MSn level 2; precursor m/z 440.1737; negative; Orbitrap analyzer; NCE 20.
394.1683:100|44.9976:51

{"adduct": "[M+HCOO]-", "candidate_formulas": "C21H22FN5O2 (-0.6 ppm), C11H28F2N5O6P (+2.5 ppm), C18H23F2N5O3 (-3.5 ppm), C19H27FN3O3P (-4.8 ppm); 43 CHNOPSFCl formulas within 5 ppm", "formula": "C21H22FN5O2", "neutral_losses": "CH2O2 (formic acid from the adduct) to 394.1683", "groups": "amide, benzene ring, pyridine, piperidine, aryl fluoride", "smiles": "N(Cc1ccc(F)cc1)C(=O)C1CCCN(c2ccc(-c3nc(C)no3)cn2)C1"}
